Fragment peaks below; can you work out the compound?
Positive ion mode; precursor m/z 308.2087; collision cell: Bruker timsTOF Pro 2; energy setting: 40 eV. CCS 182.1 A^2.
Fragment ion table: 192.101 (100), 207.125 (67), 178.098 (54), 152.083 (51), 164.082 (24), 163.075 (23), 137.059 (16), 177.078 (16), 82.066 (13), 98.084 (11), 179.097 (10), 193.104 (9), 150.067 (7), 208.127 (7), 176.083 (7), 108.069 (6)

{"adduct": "[M+H]+", "formula": "C15H25N5O2", "smiles": "CCC(C)NC(=O)CN1CCN(c2cncc(OC)n2)CC1"}
